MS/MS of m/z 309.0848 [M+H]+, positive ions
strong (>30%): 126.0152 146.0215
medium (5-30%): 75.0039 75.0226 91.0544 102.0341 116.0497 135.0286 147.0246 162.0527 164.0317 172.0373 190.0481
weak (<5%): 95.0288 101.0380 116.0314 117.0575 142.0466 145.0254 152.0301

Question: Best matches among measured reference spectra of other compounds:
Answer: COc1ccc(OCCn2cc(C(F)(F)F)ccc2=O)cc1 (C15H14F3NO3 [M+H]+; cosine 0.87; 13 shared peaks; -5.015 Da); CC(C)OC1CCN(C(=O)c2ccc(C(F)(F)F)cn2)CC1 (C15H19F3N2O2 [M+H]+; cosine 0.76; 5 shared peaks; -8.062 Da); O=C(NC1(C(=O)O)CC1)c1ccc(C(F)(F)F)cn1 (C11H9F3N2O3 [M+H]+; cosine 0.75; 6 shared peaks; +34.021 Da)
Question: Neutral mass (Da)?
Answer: 308.0773
Question: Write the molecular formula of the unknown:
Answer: C15H11F3N2O2
Question: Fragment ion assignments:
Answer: 164.0317 C6H5F3NO+; 146.0215 C6H3F3N+; 135.0286 C5H4F3N+; 126.0152 C6H2F2N+; 102.0341 C7H4N+
Question: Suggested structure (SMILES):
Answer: N#Cc1ccc(OCCn2cc(C(F)(F)F)ccc2=O)cc1
Question: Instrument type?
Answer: Bruker timsTOF Pro 2
Question: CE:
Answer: 60 eV
Question: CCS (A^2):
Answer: 171.8
